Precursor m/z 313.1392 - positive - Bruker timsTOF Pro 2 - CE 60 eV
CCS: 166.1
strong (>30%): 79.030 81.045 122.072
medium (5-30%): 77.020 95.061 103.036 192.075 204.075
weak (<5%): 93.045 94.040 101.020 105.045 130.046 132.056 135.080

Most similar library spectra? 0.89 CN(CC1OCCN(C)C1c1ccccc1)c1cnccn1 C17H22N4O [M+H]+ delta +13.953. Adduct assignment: [M+H]+. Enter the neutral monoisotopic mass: 312.1310. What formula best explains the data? C13H15F3N6. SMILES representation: CN(Cc1nnc2n1CCCC2C(F)(F)F)c1cnccn1.
